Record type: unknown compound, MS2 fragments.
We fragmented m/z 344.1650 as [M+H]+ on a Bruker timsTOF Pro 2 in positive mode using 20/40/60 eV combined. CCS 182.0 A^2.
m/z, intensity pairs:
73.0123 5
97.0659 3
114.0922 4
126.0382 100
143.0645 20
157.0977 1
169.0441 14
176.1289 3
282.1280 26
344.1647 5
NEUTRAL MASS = 343.1566
FORMULA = C15H25N3O4S
RDBE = 5
NAME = 1-{[4-(2-hydroxyethoxy)oxan-4-yl]methyl}-3-[1-(5-methyl-1,3-thiazol-2-yl)ethyl]urea
SMILES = Cc1cnc(C(C)NC(=O)NCC2(OCCO)CCOCC2)s1
